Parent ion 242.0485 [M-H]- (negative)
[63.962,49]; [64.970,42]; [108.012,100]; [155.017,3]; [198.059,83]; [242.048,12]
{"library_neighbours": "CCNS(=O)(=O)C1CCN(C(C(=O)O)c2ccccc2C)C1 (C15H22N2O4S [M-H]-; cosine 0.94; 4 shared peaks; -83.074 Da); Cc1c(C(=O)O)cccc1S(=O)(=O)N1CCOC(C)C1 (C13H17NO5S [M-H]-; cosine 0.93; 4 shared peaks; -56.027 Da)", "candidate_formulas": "C5H14ClN5O2S (+0.4 ppm), C7H11F2NO6 (+1.4 ppm), C8H15F2NOS2 (-2.2 ppm), C13H10ClN3 (-2.3 ppm), C10H13NO4S (-3.1 ppm); 8 CHNOPSFCl formulas within 5 ppm", "formula": "C10H13NO4S", "precursor_ion": "C10H12NO4S-", "fragments": "198.059 C9H12NO2S-, 155.017 C7H7O2S-, 108.012 C2H6NO2S-, 64.970 HO2S-, 63.962 O2S-", "smiles": "Cc1ccc(S(=O)(=O)N(C)C)cc1C(=O)O", "instrument": "Orbitrap ID-X", "collision_energy": "stepped or merged NCE 20/30/60"}
